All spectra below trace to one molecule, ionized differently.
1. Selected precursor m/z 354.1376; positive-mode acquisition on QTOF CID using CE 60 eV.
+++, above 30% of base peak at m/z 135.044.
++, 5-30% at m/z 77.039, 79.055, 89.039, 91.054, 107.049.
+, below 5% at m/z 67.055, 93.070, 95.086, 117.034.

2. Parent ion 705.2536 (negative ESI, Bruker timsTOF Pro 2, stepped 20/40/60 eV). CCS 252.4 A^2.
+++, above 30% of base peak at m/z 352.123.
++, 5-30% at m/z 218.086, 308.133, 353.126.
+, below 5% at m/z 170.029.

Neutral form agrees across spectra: 353.1303 from 354.1376 as [M+H]+, 353.1304 from 705.2536 as [2M-H]-.
formula: C17H23NO5S
fragments: from the [M+H]+ precursor, 135.044 C8H7O2+, 107.049 C7H7O+, 91.054 C7H7+, 79.055 C6H7+, 77.039 C6H5+
name: 3-{[({1-oxaspiro[4.4]nonan-2-yl}methyl)sulfamoyl]methyl}benzoic acid
smiles: O=C(O)c1cccc(CS(=O)(=O)NCC2CCC3(CCCC3)O2)c1
